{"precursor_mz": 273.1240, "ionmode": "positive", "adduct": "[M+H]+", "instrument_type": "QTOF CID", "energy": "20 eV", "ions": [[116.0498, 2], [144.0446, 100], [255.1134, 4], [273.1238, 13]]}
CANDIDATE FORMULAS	C15H16N2O3 (+2.3 ppm), C13H18F2N2S (+3.1 ppm), C13H21O4P (-3.8 ppm); 27 CHNOPSFCl formulas within 10 ppm
FORMULA	C15H16N2O3
NEUTRAL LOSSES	H2O (water) to 255.1134
GROUPS	carboxylic acid, amide, benzene ring, indole, piperidine
SMILES	O=C(O)C1CCCN(C(=O)c2ccc3[nH]ccc3c2)C1
